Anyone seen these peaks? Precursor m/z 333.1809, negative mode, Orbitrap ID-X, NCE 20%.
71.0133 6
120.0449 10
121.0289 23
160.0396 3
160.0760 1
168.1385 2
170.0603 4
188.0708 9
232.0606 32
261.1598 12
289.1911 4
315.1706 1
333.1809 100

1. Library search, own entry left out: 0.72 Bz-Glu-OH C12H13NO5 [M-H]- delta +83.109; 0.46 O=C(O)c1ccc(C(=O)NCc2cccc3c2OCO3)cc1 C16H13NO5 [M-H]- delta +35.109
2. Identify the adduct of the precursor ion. [M-H]-
3. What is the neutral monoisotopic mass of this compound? 334.1893
4. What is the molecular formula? C18H26N2O4
5. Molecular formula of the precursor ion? C18H25N2O4-
6. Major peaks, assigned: 261.1598 C15H21N2O2-, 232.0606 C12H10NO4-, 188.0708 C11H10NO2-, 120.0449 C7H6NO-, 71.0133 C3H3O2-
7. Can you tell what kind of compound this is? Carboxylic acids and derivatives / Amino acids, peptides, and analogues
8. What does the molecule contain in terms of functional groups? carboxylic acid, amide, benzene ring
9. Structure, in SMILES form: CCCN(CCC)C(=O)C(CCC(=O)O)NC(=O)c1ccccc1
10. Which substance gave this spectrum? proglumide
